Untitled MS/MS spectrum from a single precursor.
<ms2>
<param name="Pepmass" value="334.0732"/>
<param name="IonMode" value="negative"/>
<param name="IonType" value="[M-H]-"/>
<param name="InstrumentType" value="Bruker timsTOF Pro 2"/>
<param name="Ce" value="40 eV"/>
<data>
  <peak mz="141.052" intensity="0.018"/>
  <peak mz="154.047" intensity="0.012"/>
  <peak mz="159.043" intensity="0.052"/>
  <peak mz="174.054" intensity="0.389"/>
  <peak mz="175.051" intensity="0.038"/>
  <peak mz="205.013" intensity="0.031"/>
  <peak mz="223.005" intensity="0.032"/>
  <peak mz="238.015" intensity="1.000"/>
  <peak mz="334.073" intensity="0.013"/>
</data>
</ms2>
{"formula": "C14H16F3NO3S", "smiles": "N(C1C=CC(CO)C1)S(=O)(=O)c1ccc(C)c(C(F)(F)F)c1"}
